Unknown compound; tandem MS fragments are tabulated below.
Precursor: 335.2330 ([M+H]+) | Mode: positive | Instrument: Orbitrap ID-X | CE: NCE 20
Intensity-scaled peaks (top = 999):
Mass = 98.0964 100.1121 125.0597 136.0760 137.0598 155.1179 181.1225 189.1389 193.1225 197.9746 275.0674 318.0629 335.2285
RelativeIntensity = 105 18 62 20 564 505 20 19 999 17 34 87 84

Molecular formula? C19H30N2O3. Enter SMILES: CCCCOc1ccc(CNC(=O)NC2CCCCC2)cc1OC.
